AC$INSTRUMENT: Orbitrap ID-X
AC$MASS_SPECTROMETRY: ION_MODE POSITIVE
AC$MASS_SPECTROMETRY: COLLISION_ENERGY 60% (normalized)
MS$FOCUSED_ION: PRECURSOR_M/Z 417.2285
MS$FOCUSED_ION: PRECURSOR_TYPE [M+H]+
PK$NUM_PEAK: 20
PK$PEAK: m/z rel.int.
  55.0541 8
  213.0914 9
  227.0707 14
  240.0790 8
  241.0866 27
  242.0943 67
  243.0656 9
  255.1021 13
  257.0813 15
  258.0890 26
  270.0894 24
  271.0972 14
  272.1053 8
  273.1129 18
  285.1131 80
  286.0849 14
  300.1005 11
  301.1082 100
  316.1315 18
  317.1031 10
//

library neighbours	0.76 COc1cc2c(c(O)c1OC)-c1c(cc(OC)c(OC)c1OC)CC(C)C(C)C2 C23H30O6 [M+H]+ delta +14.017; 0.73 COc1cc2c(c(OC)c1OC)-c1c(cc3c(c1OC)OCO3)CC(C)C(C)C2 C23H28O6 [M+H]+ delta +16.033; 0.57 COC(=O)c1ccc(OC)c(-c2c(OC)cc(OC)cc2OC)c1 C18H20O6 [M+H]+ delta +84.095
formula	C24H32O6
rdbe	9
class	Hydrolyzable tannins
np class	Shikimates and Phenylpropanoids / Lignans
smiles	COc1cc2c(c(OC)c1OC)-c1c(cc(OC)c(OC)c1OC)CC(C)C(C)C2
name	schisandrin A
reported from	Schisandra chinensis, Schisandra rubriflora, Schisandra sphenanthera and 7 more
